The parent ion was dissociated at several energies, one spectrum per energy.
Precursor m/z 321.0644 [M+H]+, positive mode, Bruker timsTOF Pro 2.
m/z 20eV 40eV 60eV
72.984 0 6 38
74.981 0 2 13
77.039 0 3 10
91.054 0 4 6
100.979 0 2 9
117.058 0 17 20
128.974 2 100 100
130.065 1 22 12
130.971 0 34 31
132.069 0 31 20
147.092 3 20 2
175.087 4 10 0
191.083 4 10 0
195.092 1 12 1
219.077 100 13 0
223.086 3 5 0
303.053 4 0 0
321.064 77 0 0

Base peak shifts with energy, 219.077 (C11H11N2O3+) first, then 128.974 (C5H2ClO2+) at the top of the ramp.
Q: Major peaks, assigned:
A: 219.077 C11H11N2O3+, 195.092 C13H11N2+, 191.083 C10H11N2O2+, 147.092 C9H11N2+, 132.069 C8H8N2+, 130.065 C9H8N+, 128.974 C5H2ClO2+, 117.058 C8H7N+
Q: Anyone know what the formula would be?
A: C15H13ClN2O4
Q: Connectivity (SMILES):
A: Cc1c(NC(=O)c2ccc(Cl)o2)cccc1N1CCOC1=O
